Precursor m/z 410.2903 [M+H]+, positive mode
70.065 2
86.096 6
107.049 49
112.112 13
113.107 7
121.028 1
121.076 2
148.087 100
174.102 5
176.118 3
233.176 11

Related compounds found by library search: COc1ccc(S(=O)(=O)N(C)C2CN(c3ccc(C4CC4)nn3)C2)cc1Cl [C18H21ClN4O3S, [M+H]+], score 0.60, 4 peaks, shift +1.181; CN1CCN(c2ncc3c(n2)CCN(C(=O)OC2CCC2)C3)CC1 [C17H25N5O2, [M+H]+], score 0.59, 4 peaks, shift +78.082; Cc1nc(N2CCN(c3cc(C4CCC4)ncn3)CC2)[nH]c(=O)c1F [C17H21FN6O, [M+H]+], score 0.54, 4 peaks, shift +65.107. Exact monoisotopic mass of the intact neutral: 409.2842. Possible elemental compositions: C24H43NS2 (-1.6 ppm), C24H35N5O (-2.8 ppm), C21H44FNOS2 (-4.4 ppm); 13 CHNOPSFCl formulas within 5 ppm. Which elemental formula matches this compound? C24H35N5O. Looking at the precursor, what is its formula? C24H36N5O+. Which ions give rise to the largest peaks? 148.087 C8H10N3+, 112.112 C7H14N+, 107.049 C7H7O+. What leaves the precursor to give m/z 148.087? C16H26N2O. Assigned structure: CCCN1CCN(c2ncc3c(n2)CCN(Cc2ccc(OC(C)C)cc2)C3)CC1. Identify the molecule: 1-(6-{[4-(PROPAN-2-YLOXY)PHENYL]METHYL}-5H,6H,7H,8H-PYRIDO[4,3-D]PYRIMIDIN-2-YL)-4-PROPYLPIPERAZINE. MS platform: Orbitrap ID-X. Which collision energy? NCE 60%.
